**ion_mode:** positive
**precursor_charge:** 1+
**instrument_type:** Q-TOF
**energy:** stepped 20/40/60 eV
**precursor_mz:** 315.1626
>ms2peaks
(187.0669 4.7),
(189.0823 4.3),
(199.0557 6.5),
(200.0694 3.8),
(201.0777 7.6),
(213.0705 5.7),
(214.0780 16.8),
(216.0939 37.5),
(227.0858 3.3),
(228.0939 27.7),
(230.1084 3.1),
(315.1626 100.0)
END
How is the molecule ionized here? [M+H]+. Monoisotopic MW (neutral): 314.1543. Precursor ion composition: C17H20FN4O+. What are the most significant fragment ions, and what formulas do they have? 228.0939 C13H11FN3+; 216.0939 C12H11FN3+; 214.0780 C12H9FN3+; 189.0823 C11H10FN2+; 187.0669 C11H8FN2+. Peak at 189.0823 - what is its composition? C11H10FN2+. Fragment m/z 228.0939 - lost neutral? C4H9NO. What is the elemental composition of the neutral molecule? C17H19FN4O. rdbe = 10. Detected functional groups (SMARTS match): amide; aniline nitrogen; nitrile; benzene ring; pyridine; aryl fluoride. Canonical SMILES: CC(C)NC(=O)CN(C)c1c(C#N)cnc2c(C)cc(F)cc12. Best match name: 2-[(3-cyano-6-fluoro-8-methylquinolin-4-yl)(methyl)amino]-N-(propan-2-yl)acetamide.
